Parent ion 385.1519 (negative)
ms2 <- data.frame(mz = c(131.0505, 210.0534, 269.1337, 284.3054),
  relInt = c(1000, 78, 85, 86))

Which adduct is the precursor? [M+HCOO]-. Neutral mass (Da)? 340.1535. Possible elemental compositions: C18H20N4O3 (+0.5 ppm), C10H21F5N4O3 (+0.9 ppm), C13H20F4N4O2 (+4.3 ppm), C9H25N8O2PS (-6.4 ppm), C14H16N10O (+8.4 ppm); 50 CHNOPSFCl formulas within 10 ppm. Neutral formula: C18H20N4O3. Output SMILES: c1(C)ccc2oc(C(=O)N3CCCC(O)(Cn4ccnn4)C3)cc2c1. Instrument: Bruker timsTOF Pro 2. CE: 40 eV. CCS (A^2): 190.8.
